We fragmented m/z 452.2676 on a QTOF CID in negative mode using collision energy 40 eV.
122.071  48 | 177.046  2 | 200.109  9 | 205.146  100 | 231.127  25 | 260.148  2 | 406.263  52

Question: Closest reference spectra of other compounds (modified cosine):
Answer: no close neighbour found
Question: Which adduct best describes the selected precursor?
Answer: [M+HCOO]-
Question: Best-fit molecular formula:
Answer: C24H33N5O
Question: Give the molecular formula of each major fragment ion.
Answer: 406.263 C24H32N5O-, 205.146 C11H17N4-, 122.071 C6H8N3-
Question: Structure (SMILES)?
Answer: Cc1cc(N2CCC(NC(=O)NCC3(C)CCCc4ccccc43)CC2)nc(C)n1
